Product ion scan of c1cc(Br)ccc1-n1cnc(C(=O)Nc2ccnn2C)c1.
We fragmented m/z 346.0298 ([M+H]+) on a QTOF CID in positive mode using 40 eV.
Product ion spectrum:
117.060 3
124.051 5
142.053 12
144.069 4
170.048 15
193.959 2
193.964 2
220.972 2
222.987 3
248.967 100
CCS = 178.8
